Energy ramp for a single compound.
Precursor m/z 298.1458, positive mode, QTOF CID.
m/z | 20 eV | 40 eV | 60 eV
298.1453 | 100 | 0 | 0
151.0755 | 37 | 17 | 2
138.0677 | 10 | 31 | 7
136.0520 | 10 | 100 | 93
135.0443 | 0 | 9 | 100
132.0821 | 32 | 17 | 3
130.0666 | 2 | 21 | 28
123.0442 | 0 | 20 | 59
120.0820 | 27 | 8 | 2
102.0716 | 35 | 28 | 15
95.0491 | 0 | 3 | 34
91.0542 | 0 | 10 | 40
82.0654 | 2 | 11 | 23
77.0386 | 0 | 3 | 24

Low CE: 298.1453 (C15H21FNO4+) most intense. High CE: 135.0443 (C8H7O2+) most intense.
adduct: [M+H]+
fragments: 151.0755 C9H11O2+, 138.0677 C8H10O2+, 136.0520 C8H8O2+, 135.0443 C8H7O2+, 132.0821 C6H11FNO+, 130.0666 C6H9FNO+, 123.0442 C7H7O2+, 120.0820 C5H11FNO+
formula: C15H20FNO4
smiles: COc1cc(C)ccc1OCC(=O)N1CC(F)CC1CO
